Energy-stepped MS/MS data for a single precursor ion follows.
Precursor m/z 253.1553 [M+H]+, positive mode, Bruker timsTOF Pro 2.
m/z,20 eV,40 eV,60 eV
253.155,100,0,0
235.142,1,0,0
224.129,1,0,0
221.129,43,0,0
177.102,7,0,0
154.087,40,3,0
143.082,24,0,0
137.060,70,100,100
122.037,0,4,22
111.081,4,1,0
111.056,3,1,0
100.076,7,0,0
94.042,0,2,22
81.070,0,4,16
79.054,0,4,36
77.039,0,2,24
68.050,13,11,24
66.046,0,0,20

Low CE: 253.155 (C13H21N2O3+) most intense. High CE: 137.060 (C8H9O2+) most intense.
Fragments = 221.129 C12H17N2O2+, 154.087 C8H12NO2+, 143.082 C6H11N2O2+, 137.060 C8H9O2+, 122.037 C7H6O2+, 94.042 C6H6O+, 81.070 C6H9+, 79.054 C6H7+
Formula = C13H20N2O3
Smiles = O=C(NC1CNCC1OC)c1oc(CC)cc1C
Name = 5-ethyl-N-(4-methoxypyrrolidin-3-yl)-3-methylfuran-2-carboxamide
